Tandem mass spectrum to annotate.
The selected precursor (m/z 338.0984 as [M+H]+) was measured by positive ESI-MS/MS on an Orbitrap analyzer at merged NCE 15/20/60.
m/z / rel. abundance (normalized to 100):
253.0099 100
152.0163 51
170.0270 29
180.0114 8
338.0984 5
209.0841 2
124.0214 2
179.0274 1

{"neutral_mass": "337.0919", "precursor_ion": "C15H20N3O2S2+", "fragments": "253.0099 C10H9N2O2S2+", "formula": "C15H19N3O2S2", "rdbe": "8", "groups": "amide; thioether; thiophene; pyrimidine", "smiles": "Cc1cc2c(=O)n(C)c(SCC(=O)NC3CCCC3)nc2s1"}
